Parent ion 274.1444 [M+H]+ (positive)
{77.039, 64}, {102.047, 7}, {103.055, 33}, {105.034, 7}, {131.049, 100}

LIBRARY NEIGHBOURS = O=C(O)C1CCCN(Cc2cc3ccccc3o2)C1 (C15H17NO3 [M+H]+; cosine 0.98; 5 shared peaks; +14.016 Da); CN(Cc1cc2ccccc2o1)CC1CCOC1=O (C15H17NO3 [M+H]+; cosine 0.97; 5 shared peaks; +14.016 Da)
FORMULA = C16H19NO3
GROUPS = carboxylic acid; tertiary amine; benzene ring; piperidine; furan
SMILES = CC1CC(C(=O)O)CCN1Cc1cc2ccccc2o1
INSTRUMENT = Bruker timsTOF Pro 2
COLLISION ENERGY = 60 eV
CCS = 164.1
